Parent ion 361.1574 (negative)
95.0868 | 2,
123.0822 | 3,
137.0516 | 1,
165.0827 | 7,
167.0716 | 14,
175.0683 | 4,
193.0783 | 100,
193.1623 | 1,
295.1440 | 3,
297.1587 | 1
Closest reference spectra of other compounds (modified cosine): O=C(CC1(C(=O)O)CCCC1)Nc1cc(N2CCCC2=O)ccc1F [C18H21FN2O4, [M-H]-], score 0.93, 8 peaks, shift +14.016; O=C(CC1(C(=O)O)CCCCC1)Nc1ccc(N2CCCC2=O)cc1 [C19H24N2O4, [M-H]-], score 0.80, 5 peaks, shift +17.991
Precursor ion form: [M-H]-
Neutral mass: 362.1642
Formula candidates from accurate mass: C13H29Cl2FN4O2 (-1.3 ppm), C19H23FN2O4 (+1.4 ppm), C9H24F2N8O3S (-3.7 ppm), C17H31O4PS (-9.4 ppm); 75 CHNOPSFCl formulas within 10 ppm
State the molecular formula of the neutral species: C19H23FN2O4
The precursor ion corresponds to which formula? C19H22FN2O4-
In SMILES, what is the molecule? O=C(CC1(C(=O)O)CCCCC1)Nc1cc(N2CCCC2=O)ccc1F
Instrument: Bruker timsTOF Pro 2
CE: 40 eV
Collision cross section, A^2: 191.5
